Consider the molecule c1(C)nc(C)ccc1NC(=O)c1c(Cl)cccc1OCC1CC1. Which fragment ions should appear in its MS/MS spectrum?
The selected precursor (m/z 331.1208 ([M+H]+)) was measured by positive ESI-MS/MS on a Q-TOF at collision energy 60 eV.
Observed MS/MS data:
below 5%: 99.000 [C5H4Cl+],230.060,211.087 [C13H11N2O+],93.058 [C6H7N+]. 5-30%: 80.051,196.100 [C13H12N2+],94.066 [C6H8N+],96.082,154.990 [C7H4ClO2+],213.103 [C13H13N2O+],195.092 [C13H11N2+],107.061,231.069 [C13H12ClN2+],212.095 [C13H12N2O+],106.066 [C7H8N+],95.074. above 30% of base peak: 123.092 [C7H11N2+],149.071 [C8H9N2O+],122.085 [C7H10N2+],121.077.
CCS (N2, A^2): 180.3
